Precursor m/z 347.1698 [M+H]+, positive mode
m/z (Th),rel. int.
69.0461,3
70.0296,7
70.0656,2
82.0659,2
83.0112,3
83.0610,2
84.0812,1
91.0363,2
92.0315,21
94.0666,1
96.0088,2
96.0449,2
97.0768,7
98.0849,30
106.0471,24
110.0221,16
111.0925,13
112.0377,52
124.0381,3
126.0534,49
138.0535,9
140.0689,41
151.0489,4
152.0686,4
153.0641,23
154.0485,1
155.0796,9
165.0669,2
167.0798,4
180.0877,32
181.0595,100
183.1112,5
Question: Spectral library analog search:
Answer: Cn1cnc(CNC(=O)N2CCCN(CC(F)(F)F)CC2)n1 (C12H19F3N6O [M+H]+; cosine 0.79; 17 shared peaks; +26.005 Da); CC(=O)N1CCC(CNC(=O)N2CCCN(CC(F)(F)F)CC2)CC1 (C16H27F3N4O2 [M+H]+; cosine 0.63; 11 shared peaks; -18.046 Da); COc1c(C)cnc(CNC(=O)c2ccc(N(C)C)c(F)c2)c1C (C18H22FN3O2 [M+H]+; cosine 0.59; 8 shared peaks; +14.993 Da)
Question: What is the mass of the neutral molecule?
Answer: 346.1617
Question: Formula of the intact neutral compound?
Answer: C15H21F3N4O2
Question: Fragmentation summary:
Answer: 181.0595 C6H8F3N2O+, 180.0877 C7H11F3N2+, 140.0689 C5H9F3N+, 126.0534 C4H7F3N+, 112.0377 C3H5F3N+
Question: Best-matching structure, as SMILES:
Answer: Cc1noc(C2CC2)c1NC(=O)N1CCCN(CC(F)(F)F)CC1
Question: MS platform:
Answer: Bruker timsTOF Pro 2
Question: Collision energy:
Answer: 60 eV
Question: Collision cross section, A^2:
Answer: 175.2
